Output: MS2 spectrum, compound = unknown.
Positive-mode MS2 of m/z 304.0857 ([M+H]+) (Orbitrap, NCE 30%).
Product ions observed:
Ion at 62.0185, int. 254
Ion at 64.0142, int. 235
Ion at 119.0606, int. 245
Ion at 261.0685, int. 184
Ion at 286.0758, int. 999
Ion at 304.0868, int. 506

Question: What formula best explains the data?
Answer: C15H14ClN3O2
Question: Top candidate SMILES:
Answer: COc1ccc(Cl)cc1NC(=O)c1cc(C2CC2)ncn1
Question: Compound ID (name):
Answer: N-(5-Chloro-2-methoxyphenyl)-6-cyclopropylpyrimidine-4-carboxamide
